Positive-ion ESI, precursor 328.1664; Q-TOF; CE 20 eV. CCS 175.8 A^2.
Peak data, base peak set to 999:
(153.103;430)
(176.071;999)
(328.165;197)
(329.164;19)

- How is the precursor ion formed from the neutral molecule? [M+H]+
- What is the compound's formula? C18H21N3O3
- Elemental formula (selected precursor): C18H22N3O3+
- What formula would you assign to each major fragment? 176.071 C10H10NO2+, 153.103 C8H13N2O+
- Resolved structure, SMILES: C(C)N(C(=O)c1cc2c([nH]c1=O)CCCC2)c1ccc(OC)nc1
- Name: N-ethyl-N-(6-methoxypyridin-3-yl)-2-oxo-1,2,5,6,7,8-hexahydroquinoline-3-carboxamide
